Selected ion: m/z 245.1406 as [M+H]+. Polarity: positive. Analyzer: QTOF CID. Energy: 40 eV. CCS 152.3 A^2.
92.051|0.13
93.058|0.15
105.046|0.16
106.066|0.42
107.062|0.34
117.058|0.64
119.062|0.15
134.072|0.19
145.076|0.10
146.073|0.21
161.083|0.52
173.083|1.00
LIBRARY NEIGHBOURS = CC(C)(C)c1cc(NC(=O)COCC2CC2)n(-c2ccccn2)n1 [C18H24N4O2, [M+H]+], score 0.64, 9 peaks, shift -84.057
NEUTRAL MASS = 244.1324
FORMULA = C13H16N4O
FRAGMENTS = 173.083 C9H9N4+, 161.083 C8H9N4+, 107.062 C6H7N2+
SMILES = C1(Nc2c[nH]nc2-c2ccccn2)CCOCC1
NAME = N-(oxan-4-yl)-3-(pyridin-2-yl)-1H-pyrazol-4-amine
